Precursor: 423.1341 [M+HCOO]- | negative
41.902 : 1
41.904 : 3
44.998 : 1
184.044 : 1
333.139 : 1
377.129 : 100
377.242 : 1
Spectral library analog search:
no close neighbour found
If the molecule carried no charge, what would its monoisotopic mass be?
378.1362
Candidate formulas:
C20H19ClN6 (-0.2 ppm), C17H22N4O4S (-0.7 ppm), C16H26O8S (+2.8 ppm), C20H21F3N2S (-4.9 ppm); 63 CHNOPSFCl formulas within 5 ppm
Proposed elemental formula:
C17H22N4O4S
Proposed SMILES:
CN(C)c1cccc(S(=O)(=O)N2CCCC(n3cc(C(=O)O)cn3)C2)c1
MS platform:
Orbitrap ID-X
Which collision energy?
15% (normalized)
